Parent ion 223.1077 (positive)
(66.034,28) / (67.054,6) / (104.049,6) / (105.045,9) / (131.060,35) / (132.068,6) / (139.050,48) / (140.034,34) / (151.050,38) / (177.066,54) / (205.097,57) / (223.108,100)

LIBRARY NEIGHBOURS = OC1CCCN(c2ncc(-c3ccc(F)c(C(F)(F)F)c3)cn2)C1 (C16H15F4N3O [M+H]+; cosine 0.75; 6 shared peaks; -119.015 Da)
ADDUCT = [M+H]+
FORMULA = C11H14N2O3
PRECURSOR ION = C11H15N2O3+
FRAGMENTS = 205.097 C11H13N2O2+; 177.066 C9H9N2O2+; 151.050 C7H7N2O2+; 139.050 C6H7N2O2+; 131.060 C8H7N2+; 105.045 C6H5N2+; 67.054 C5H7+; 66.034 C4H4N+
NEUTRAL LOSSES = H2O (water) to 205.097
RDBE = 6
SMILES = c1(N2CCCC2CO)cc(C(=O)O)ccn1
INSTRUMENT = Orbitrap ID-X, MSn scans merged into one pseudo-MS2
COLLISION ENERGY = NCE 20/40/45/60 merged
